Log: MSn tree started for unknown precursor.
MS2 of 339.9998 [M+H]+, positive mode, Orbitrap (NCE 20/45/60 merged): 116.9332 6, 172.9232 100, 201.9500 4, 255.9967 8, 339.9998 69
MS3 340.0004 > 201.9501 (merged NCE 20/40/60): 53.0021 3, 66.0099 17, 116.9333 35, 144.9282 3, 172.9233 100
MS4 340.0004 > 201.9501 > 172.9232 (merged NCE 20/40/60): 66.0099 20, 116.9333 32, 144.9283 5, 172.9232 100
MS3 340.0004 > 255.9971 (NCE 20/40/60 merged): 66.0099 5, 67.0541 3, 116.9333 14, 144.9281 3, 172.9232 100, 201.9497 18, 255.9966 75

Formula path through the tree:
C14H15BrNO2S+ -(C8H10S)-> C6H5BrNO2+ -(CH3N)-> C5H2BrO2+
C14H15BrNO2S+ -(C4H4S)-> C10H11BrNO2+
formula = C14H14BrNO2S
smiles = O=C(c1ccc(Br)o1)N1CCC(c2cccs2)CC1
